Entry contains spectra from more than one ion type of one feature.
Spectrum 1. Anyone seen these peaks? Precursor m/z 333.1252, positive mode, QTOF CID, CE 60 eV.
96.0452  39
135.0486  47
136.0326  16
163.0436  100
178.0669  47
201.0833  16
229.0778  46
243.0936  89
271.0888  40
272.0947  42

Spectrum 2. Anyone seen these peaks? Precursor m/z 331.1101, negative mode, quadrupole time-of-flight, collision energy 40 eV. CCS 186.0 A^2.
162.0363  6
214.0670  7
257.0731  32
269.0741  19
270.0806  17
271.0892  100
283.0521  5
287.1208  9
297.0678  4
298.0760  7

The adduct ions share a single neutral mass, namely 332.1179 from 333.1252 as [M+H]+; 332.1174 from 331.1101 as [M-H]-.
Formula: C17H17FN2O4
Fragments: from the [M-H]- precursor, 298.0760 C16H11FN2O3-; 287.1208 C16H16FN2O2-; 271.0892 C15H12FN2O2-; 269.0741 C15H10FN2O2-; 257.0731 C14H10FN2O2-
Smiles: COc1ccc(C=Cc2nc(C)c(CCC(=O)O)c(=O)[nH]2)cc1F
